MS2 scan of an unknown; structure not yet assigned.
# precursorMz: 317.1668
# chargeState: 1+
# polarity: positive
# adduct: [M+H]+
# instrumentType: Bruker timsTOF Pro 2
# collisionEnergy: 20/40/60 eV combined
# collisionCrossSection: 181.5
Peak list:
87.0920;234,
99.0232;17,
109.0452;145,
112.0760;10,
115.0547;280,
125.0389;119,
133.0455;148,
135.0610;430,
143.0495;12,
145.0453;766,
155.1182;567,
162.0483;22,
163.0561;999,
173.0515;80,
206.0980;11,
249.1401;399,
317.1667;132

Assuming [M+H]+, what neutral mass results? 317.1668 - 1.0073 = 316.1595 Da.
Neutral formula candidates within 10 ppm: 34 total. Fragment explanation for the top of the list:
C9H23F2N6O2P +2.2 ppm, 79%
C18H21FN2O2 +2.6 ppm, 100%
C8H19F3N8O2 +3.8 ppm, 96%
C11H18F2N8O +7.5 ppm, 77%
Fragments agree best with C18H21FN2O2, which has 9 rings plus double bonds and a +2.6 ppm error.
Key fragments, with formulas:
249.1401 C14H18FN2O+, loss of C4H4O
163.0561 C10H8FO+, loss of C8H14N2O
155.1182 C8H15N2O+, loss of C10H7FO
145.0453 C10H6F+, loss of C8H16N2O2
135.0610 C9H8F+, loss of C9H14N2O2
133.0455 C9H6F+, loss of C9H16N2O2
115.0547 C9H7+, loss of C9H15FN2O2
109.0452 C7H6F+, loss of C11H16N2O2; fluorobenzyl
87.0920 C4H11N2+, loss of C14H11FO2
Fragment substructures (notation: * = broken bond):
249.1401 *N1CCN(C(=O)C2CC2c2ccc(F)cc2)CC1
163.0561 *C(=O)C1CC1c1ccc(F)cc1
155.1182 *N1CCN(C(=O)C2CC2)CC1
135.0610 *C1CC1c1ccc(F)cc1
The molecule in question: 1-cyclopropanecarbonyl-4-[2-(4-fluorophenyl)cyclopropanecarbonyl]piperazine (C18H21FN2O2), SMILES O=C(C1CC1)N1CCN(C(=O)C2CC2c2ccc(F)cc2)CC1.
